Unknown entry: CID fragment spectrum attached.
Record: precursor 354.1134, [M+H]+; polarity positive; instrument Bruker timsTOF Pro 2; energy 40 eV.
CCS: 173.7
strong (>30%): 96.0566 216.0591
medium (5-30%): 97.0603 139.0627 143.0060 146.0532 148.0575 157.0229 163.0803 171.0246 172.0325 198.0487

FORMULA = C15H17ClFN5O2
SMILES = Cn1cnc(CNC(=O)N2CCOC(c3ccc(F)c(Cl)c3)C2)n1
